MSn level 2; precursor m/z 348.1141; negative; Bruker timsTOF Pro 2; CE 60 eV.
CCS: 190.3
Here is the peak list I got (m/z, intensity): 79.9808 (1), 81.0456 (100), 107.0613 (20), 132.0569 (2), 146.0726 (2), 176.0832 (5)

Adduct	[M-H]-
Neutral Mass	349.1209
Candidate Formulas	C15H16F5N3O (+0.1 ppm), C15H19N5O3S (+1.5 ppm), C13H21F5NO2P (-4.7 ppm); 78 CHNOPSFCl formulas within 10 ppm
Formula	C15H19N5O3S
Fragments	107.0613 C6H7N2-, 81.0456 C4H5N2-
Smiles	CCc1nnc2n1CCN(C(=O)c1ccc(C)c(S(N)(=O)=O)c1)C2
